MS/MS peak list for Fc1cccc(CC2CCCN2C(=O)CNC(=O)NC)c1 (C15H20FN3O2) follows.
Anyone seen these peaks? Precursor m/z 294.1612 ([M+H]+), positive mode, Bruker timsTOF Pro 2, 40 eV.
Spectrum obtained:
+++ [over 30%]	109.0450 180.1192
++ [5 to 30%]	101.0356 135.0601 163.0904 237.1408
+ [up to 5%]	67.0532 70.0664 83.0294 101.0379 206.0992
CCS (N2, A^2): 161.0
